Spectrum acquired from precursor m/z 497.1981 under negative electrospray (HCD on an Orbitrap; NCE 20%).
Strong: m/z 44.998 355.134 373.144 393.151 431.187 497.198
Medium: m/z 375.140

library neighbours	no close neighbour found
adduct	[M+HCOO]-
formula	C24H30F2O6
fragments	431.187 C24H28FO6-, 393.151 C21H23F2O5-
groups	ketone; alcohol; steroid-type tetracycle
smiles	CC1(C)OC2CC3C4CC(F)C5=CC(=O)C=CC5(C)C4(F)C(O)CC3(C)C2(C(=O)CO)O1
name	Fluocinolone acetonide
